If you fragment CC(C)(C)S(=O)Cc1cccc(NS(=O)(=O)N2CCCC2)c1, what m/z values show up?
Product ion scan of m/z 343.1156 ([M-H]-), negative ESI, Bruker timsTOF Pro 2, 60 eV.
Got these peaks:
Big peaks: 120.0450 104.0504 92.0503. Mid-size peaks: 238.0780 168.0121 105.0579 102.0345. Small peaks: 197.0381 105.0217 93.0335.
Collision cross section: 180.1
